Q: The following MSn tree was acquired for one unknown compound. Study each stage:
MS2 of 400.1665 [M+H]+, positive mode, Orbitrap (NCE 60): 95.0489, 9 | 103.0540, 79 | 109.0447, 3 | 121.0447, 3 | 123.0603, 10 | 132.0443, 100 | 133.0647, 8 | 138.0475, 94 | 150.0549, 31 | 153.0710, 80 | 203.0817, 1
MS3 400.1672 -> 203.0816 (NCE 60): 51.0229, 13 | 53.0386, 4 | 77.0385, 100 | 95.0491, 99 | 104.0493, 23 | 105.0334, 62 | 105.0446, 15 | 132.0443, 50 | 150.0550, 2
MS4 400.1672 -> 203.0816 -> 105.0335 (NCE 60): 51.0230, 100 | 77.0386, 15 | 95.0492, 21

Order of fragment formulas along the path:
C21H23FN3O4+ -(C10H12FNO2)-> C11H11N2O2+ -(C4H6N2O)-> C7H5O+
What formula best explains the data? C21H22FN3O4. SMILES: CCn1c(=O)c2ccccc2n(CC(=O)NC(C)c2cc(F)ccc2OC)c1=O.
